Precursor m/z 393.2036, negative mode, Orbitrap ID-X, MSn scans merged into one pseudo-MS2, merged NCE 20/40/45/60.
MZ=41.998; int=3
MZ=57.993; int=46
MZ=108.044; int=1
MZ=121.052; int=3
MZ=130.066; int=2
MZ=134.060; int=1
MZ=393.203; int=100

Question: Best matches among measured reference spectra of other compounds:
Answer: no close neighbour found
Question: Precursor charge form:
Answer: [M-H]-
Question: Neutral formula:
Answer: C21H26N6O2
Question: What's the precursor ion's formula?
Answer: C21H25N6O2-
Question: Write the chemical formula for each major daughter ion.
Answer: 121.052 C5H5N4-; 57.993 CNO2-; 41.998 CNO-
Question: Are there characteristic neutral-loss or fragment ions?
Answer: 41.998 = cyanate
Question: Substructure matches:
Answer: amide, secondary amine, benzene ring, indole, piperidine, pyrimidine
Question: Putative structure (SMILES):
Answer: C(NCc1cn(C)c2ccccc12)C1CCN(c2ncc(C(=O)NO)cn2)CC1
Question: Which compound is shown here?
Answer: Quisinostat
